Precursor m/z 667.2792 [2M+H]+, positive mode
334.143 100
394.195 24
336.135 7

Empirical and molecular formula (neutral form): C16H20ClN5O. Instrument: Bruker timsTOF Pro 2. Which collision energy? 20 eV. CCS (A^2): 246.7.
